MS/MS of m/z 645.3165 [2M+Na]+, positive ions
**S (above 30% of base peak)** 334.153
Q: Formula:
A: C18H21N3O2
Q: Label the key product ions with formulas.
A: 334.153 C18H21N3NaO2+
Q: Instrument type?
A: Bruker timsTOF Pro 2
Q: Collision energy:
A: 40 eV
Q: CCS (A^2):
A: 250.7
